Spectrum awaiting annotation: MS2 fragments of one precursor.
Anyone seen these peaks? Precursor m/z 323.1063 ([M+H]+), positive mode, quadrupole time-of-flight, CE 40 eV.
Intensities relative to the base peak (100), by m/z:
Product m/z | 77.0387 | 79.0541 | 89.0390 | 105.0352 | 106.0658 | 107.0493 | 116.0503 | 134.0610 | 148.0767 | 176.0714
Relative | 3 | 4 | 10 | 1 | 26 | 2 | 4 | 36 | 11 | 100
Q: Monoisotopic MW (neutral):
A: 322.0987
Q: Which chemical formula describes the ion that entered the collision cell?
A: C15H19N2O4S+
Q: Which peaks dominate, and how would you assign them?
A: 176.0714 C10H10NO2+, 134.0610 C8H8NO+, 106.0658 C7H8N+
Q: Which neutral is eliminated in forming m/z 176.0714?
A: C5H9NO2S
Q: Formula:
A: C15H18N2O4S
Q: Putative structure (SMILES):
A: CC(=O)NCc1ccc(C(=O)NC2(C(=O)O)CCSC2)cc1
